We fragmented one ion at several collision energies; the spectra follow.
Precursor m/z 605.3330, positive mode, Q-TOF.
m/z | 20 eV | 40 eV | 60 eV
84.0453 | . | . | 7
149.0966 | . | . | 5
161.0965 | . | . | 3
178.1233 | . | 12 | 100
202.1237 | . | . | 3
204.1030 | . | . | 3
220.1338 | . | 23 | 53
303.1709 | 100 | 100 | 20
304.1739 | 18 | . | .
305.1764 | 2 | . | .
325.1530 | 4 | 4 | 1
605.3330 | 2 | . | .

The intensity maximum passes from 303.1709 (C17H23N2O3+) at low energy to 178.1233 (C11H16NO+) at high energy.
1. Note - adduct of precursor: [2M+H]+
2. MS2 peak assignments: 303.1709 C17H23N2O3+, 220.1338 C13H18NO2+, 178.1233 C11H16NO+
3. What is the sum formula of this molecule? C17H22N2O3
4. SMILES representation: c1ccc(OC)c2c1CCN(C(=O)CC1CCC(=O)N1)CC2
